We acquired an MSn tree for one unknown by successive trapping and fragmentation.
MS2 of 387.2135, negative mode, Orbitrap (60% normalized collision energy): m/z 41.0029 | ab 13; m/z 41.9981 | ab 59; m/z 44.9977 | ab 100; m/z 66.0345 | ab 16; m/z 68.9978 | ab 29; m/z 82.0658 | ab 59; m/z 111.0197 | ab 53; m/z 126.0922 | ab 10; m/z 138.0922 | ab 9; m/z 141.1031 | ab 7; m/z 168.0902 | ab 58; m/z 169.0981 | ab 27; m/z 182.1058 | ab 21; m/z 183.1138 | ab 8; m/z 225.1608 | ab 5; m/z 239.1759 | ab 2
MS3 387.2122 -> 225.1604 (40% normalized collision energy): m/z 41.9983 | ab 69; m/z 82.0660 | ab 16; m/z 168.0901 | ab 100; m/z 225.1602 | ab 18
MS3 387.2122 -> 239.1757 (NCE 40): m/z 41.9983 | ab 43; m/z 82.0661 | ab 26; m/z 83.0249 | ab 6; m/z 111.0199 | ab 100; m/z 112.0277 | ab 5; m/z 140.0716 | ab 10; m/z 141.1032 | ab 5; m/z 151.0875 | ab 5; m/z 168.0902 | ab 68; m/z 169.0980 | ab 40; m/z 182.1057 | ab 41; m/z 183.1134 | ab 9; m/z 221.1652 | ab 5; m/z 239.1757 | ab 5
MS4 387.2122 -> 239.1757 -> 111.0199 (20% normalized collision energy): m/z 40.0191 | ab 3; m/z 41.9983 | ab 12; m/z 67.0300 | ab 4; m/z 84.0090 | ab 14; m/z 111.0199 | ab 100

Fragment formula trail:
C18H31N2O7- -(C6H10O5)-> C12H21N2O2-
C18H31N2O7- -(C5H8O5)-> C13H23N2O2-
Identify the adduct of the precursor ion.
[M+HCOO]-
Molecular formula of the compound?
C17H30N2O5
Name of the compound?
Aloxistatin
Any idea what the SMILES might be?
CCOC(=O)C1OC1C(=O)NC(CC(C)C)C(=O)NCCC(C)C
